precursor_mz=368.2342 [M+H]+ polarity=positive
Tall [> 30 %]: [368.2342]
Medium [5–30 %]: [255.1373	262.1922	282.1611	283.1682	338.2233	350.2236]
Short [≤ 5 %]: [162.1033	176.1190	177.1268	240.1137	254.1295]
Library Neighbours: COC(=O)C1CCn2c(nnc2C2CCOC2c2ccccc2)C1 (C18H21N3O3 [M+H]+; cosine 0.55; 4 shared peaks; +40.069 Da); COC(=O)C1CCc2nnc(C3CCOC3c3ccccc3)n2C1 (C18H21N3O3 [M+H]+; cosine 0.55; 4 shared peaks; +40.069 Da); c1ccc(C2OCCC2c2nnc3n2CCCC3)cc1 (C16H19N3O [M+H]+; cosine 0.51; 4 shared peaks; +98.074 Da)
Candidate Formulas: C22H29N3O2 (+2.6 ppm), C12H33N9S2 (-8.5 ppm), C15H34N3O5P (+9.0 ppm); 32 CHNOPSFCl formulas within 10 ppm
Formula: C22H29N3O2
Fragments: 350.2236 C22H28N3O+, 338.2233 C21H28N3O+, 262.1922 C15H24N3O+
Groups: benzene ring
Smiles: c1ccc(C2OCCC2c2nnc3n2CCCCC3C2CCOCC2)cc1
Instrument: Bruker timsTOF Pro 2
Collision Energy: 40 eV
Ccs: 187.1
